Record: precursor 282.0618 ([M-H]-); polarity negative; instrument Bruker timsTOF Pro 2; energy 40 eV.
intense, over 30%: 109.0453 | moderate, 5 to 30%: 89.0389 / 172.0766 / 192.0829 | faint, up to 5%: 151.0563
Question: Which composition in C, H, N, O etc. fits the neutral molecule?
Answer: C13H14FNO3S
Question: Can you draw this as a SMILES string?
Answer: Cc1ccc(F)c(C(=O)NC2(C(=O)O)CCSC2)c1
